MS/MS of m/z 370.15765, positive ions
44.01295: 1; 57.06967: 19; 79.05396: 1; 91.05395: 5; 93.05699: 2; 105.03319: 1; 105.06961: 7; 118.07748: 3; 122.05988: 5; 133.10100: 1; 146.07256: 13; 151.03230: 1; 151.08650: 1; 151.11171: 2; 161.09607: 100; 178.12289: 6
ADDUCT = [M+H]+
FORMULA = C20H23N3O2S
PRECURSOR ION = C20H24N3O2S+
FRAGMENTS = 178.12289 C11H16NO+, 161.09607 C11H13O+, 146.07256 C10H10O+, 122.05988 C7H8NO+, 57.06967 C4H9+
CLASS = N-phenylthioureas
GROUPS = amide; aniline nitrogen; benzene ring
SMILES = CC(=O)Nc1ccc(NC(=S)NC(=O)c2ccc(C(C)(C)C)cc2)cc1
NAME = Tenovin-1
INSTRUMENT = Orbitrap ID-X
COLLISION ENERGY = NCE 60
